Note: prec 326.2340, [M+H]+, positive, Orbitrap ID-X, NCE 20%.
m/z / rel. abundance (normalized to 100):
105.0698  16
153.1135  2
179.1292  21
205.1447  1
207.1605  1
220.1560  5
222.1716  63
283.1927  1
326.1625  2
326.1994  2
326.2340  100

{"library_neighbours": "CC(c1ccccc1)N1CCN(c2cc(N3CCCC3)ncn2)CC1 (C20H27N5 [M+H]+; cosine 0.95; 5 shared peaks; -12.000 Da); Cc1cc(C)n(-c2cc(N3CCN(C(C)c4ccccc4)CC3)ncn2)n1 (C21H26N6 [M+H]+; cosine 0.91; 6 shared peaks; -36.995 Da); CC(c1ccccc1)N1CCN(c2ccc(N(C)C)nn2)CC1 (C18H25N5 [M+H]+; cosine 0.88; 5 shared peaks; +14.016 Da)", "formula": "C19H27N5", "fragments": "222.1716 C11H20N5+, 220.1560 C11H18N5+, 179.1292 C9H15N4+, 105.0698 C8H9+", "smiles": "Cc1cc(N(C)C)nc(N2CCN(C(C)c3ccccc3)CC2)n1"}
